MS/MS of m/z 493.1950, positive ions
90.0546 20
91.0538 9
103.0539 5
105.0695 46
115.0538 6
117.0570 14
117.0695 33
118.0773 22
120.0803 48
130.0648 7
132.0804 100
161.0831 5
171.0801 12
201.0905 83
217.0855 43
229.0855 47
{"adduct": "[M+H]+", "formula": "C27H28N2O7", "precursor_ion": "C27H29N2O7+", "fragments": "229.0855 C14H13O3+, 201.0905 C13H13O2+, 132.0804 C9H10N+, 120.0803 C8H10N+, 105.0695 C8H9+", "name": "EiM07-17364", "smiles": "c1ccccc1CC(NC(=O)COc1ccc2c3c(c(=O)oc2c1C)CCC3)C(=O)NCCC(=O)O", "instrument": "Orbitrap ID-X", "collision_energy": "60% (normalized)"}
